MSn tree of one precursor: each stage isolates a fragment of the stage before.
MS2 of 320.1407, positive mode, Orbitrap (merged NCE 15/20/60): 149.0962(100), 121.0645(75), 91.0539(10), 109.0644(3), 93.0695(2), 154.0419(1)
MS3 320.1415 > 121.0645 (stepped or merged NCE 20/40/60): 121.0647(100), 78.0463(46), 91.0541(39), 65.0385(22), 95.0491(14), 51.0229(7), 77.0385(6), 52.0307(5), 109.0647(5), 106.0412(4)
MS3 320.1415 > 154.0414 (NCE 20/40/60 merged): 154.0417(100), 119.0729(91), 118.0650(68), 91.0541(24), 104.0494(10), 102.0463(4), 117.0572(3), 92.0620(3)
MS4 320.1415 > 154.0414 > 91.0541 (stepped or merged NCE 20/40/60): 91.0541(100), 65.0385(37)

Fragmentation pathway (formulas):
C18H23ClNO2+ -(C10H14ClNO)-> C8H9O+
C18H23ClNO2+ -(C10H14O2)-> C8H9ClN+ -(CH2ClN)-> C7H7+
Precursor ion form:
[M+H]+
Formula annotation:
C18H22ClNO2
What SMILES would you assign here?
Clc1ccc(C(O)CNC(CC)c2ccc(OC)cc2)cc1
